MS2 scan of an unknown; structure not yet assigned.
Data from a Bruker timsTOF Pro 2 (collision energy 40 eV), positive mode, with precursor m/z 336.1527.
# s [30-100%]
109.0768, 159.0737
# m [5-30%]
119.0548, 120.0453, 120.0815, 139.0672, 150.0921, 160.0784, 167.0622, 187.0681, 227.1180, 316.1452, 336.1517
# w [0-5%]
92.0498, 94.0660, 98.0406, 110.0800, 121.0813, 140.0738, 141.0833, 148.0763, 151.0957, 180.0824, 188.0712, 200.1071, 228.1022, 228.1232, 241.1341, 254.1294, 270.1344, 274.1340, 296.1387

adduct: [M+H]+
formula: C17H19F2N3O2
name: 2-[1-(difluoromethyl)-3,5-dimethyl-1H-pyrazol-4-yl]-1-(3-methyl-3,4-dihydro-2H-1,4-benzoxazin-4-yl)ethan-1-one
smiles: Cc1nn(C(F)F)c(C)c1CC(=O)N1c2ccccc2OCC1C
